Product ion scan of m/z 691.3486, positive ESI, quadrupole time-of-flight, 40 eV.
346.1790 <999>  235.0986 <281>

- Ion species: [2M+H]+
- Monoisotopic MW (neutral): 345.1702
- What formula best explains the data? C19H19N7
- Translate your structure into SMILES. n1ncn(CC)c1CCNc1cc(C)c(C#N)c2nc3ccccc3n12
